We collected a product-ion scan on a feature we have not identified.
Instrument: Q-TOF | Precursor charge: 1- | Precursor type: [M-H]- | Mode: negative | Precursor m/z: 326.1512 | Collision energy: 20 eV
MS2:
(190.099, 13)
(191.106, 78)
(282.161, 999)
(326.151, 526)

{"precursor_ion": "C18H20N3O3-", "fragments": "282.161 C17H20N3O-", "neutral_losses": "CO2 (carbon dioxide) to 282.161", "formula": "C18H21N3O3", "rdbe": "10", "smiles": "Cc1ncc(C(=O)N(C)Cc2ccc(C(=O)O)cc2)c(C(C)C)n1", "name": "4-({N-methyl-1-[2-methyl-4-(propan-2-yl)pyrimidin-5-yl]formamido}methyl)benzoic acid"}
